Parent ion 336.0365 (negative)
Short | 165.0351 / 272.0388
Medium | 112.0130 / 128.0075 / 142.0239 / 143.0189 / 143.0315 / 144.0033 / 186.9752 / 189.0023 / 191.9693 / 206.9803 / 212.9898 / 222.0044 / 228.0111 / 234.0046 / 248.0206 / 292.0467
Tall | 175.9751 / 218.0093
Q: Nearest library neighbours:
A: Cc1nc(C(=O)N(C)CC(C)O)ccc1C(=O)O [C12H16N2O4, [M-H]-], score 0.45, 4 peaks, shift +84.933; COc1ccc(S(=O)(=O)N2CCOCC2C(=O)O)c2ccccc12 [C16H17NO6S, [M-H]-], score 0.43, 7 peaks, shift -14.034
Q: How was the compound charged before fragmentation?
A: [M-H]-
Q: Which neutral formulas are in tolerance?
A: C12H13F2NO6S (+1.8 ppm), C17H17Cl2NS (-6.2 ppm), C7H11F4N5O4S (-8.9 ppm), C14H18Cl2FNOS (-9.6 ppm); 99 CHNOPSFCl formulas within 10 ppm
Q: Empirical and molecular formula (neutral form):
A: C12H13F2NO6S
Q: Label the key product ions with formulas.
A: 292.0467 C11H12F2NO4S-; 218.0093 C8H6F2NO2S-; 191.9693 C6H2F2O3S-; 175.9751 C6H2F2O2S-; 143.0315 C7H5F2O-; 142.0239 C7H4F2O-; 128.0075 C6H2F2O-; 112.0130 C6H2F2-
Q: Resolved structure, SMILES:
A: COc1cc(F)c(S(=O)(=O)N2CCOC(C(=O)O)C2)cc1F
Q: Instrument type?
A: Bruker timsTOF Pro 2
Q: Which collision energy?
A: 40 eV
Q: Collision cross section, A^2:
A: 159.1
